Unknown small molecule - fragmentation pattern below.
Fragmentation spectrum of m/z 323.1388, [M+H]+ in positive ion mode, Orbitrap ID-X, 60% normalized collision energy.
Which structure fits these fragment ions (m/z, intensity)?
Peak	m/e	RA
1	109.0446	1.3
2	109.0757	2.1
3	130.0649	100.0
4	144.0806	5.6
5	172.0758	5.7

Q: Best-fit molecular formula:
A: C19H18N2O3
Q: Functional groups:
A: ester; amide; methoxy; benzene ring; indole
Q: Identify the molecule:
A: METHYL 3-[3-(1H-INDOL-4-YL)PROPANAMIDO]BENZOATE
Q: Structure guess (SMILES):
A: COC(=O)c1cccc(NC(=O)CCc2cccc3[nH]ccc23)c1
